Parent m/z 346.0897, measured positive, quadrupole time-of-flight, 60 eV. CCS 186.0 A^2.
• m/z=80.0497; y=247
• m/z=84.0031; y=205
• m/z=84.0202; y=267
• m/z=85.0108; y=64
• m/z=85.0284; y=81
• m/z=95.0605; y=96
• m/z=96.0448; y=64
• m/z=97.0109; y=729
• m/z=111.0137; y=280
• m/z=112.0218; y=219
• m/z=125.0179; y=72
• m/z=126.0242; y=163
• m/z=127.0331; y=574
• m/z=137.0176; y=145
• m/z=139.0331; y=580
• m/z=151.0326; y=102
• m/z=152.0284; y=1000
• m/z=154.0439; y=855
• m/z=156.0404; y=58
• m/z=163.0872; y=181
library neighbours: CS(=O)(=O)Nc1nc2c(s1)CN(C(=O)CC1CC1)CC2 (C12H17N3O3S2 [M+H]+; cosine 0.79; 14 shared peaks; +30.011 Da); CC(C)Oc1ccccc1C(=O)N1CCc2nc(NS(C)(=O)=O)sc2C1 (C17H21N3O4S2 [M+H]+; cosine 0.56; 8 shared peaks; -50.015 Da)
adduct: [M+H]+
formula: C13H19N3O4S2
precursor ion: C13H20N3O4S2+
fragments: 154.0439 C6H8N3S+, 152.0284 C6H6N3S+, 139.0331 C6H7N2S+, 127.0331 C5H7N2S+, 126.0242 C5H6N2S+, 112.0218 C5H6NS+, 111.0137 C5H5NS+, 80.0497 C5H6N+
smiles: CCOC1CC1C(=O)N1CCc2nc(NS(C)(=O)=O)sc2C1
